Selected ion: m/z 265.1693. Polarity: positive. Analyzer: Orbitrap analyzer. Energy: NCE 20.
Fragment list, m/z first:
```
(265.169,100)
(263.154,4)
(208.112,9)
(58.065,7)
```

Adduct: [M+H]+
Neutral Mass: 264.1626
Precursor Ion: C18H21N2+
Fragments: 208.112 C15H14N+, 58.065 C3H8N+
Formula: C18H20N2
Rdbe: 10
Class: Benzazepines / Dibenzazepines
Groups: tertiary amine, aniline nitrogen, benzene ring, piperazine
Smiles: CN1CCN2c3ccccc3Cc3ccccc3C2C1
Name: mianserin
